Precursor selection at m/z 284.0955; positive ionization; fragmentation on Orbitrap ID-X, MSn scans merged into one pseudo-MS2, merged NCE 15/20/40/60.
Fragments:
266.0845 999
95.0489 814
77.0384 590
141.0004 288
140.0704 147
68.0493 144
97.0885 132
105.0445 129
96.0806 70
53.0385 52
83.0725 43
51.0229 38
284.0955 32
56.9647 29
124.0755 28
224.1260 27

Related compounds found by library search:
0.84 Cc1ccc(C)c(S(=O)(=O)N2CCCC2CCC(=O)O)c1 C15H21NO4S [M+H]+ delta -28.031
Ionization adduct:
[M+H]+
Neutral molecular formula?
C13H17NO4S
Q: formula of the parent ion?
C13H18NO4S+
List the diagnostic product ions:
77.0384 = phenyl
Notes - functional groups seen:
carboxylic acid, sulfonamide, benzene ring, piperidine
Best-matching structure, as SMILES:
O=C(O)CC1CCCN(S(=O)(=O)c2ccccc2)C1
